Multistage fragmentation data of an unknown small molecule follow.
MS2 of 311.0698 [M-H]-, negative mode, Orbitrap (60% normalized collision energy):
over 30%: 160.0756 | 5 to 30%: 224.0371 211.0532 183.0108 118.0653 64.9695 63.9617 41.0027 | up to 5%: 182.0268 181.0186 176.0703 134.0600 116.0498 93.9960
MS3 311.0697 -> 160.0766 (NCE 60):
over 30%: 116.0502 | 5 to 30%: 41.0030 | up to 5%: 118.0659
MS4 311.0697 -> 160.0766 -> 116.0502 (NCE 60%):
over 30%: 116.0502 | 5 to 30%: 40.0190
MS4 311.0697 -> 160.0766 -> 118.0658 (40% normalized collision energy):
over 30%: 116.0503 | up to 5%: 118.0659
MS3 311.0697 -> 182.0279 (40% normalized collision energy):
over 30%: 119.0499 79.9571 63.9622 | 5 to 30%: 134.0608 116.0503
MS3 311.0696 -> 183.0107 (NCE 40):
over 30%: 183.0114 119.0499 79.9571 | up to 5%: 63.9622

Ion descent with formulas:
C13H15N2O5S- -(C3H5NO4S)-> C10H10NO- -(C2H4O)-> C8H6N-
C13H15N2O5S- -(C3H5NO4S)-> C10H10NO- -(C2H2O)-> C8H8N-
C13H15N2O5S- -(C5H7NO3)-> C8H8NO2S-
FORMULA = C13H16N2O5S
SMILES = C1CN(C(C)=O)c2cc(S(=O)(=O)N(C)CC(=O)O)ccc21
